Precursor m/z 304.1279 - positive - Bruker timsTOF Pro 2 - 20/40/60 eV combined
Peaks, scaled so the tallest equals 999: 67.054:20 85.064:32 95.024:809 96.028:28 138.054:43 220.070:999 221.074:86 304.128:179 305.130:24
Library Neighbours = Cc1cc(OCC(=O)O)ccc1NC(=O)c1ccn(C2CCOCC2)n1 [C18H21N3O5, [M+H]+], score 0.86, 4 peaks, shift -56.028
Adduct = [M+H]+
Formula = C13H16F3N3O2
Name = 1-(oxan-4-yl)-5-[2-(trifluoromethyl)azetidine-1-carbonyl]-1H-pyrazole
Smiles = n1ccc(C(=O)N2CCC2C(F)(F)F)n1C1CCOCC1
